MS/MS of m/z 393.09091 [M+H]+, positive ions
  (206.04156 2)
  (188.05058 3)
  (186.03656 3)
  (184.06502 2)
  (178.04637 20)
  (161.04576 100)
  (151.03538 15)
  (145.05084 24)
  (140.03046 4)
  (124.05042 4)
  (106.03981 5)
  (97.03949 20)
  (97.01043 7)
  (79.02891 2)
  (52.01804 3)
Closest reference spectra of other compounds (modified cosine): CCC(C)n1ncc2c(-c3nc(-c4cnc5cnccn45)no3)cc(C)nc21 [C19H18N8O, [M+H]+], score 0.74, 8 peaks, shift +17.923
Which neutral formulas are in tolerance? C11H12ClF3N10O (0.0 ppm), C19H10F2N6O2 (+0.8 ppm), C14H20ClF3O7 (-3.4 ppm); 97 CHNOPSFCl formulas within 5 ppm
Candidate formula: C19H10F2N6O2
Precursor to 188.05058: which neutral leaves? C8H4FN5O
Structural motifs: benzene ring; pyridine; imidazole; aryl fluoride
Canonical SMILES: c1cc(Oc2cc(-c3nc(-c4cnc5cnccn45)no3)ccn2)c(F)cc1F
Which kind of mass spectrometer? Orbitrap ID-X
Collision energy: NCE 60%
